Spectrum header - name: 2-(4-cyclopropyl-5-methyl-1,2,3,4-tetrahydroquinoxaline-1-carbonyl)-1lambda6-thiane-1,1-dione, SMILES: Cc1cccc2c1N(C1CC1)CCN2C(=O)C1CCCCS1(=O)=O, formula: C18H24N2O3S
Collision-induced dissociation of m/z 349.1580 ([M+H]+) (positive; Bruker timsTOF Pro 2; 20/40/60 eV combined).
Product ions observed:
+++ above 30% of base peak at m/z 159.0927 173.1079 [C11H13N2+] 349.1586 [C18H25N2O3S+].
++ 5-30% at m/z 145.0772 147.0922 [C9H11N2+] 187.1234 [C12H15N2+] 188.1309 [C12H16N2+] 308.1193 [C15H20N2O3S+].
CCS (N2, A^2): 176.8
